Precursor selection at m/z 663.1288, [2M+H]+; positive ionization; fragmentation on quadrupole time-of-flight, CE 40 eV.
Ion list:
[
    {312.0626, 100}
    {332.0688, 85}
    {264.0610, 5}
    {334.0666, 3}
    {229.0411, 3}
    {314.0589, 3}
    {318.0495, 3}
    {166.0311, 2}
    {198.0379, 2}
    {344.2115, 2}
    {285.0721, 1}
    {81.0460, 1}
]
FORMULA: C13H12F3N3O2S
RDBE: 8
GROUPS: amide, benzene ring, pyrazole, trifluoromethyl
SMILES: CS(=O)c1cccc(NC(=O)Cn2ccc(C(F)(F)F)n2)c1
